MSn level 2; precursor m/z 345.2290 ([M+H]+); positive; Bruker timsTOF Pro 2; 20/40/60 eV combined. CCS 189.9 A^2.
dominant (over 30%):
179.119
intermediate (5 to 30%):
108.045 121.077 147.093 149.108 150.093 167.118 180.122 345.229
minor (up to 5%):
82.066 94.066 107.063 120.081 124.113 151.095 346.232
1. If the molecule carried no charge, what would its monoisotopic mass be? 344.2212
2. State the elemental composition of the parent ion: C19H29N4O2+
3. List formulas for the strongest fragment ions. 179.119 C10H15N2O+, 150.093 C9H12NO+, 149.108 C9H13N2+, 147.093 C9H11N2+, 121.077 C7H9N2+
4. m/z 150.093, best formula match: C9H12NO+
5. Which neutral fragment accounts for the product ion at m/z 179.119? C9H14N2O
6. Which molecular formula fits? C19H28N4O2
7. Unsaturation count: 8
8. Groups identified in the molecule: amide, methoxy, pyrazole
9. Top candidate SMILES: c1cn(C(C)C)c(C)c1C(=O)NC1CCCc2cnn(CCOC)c21
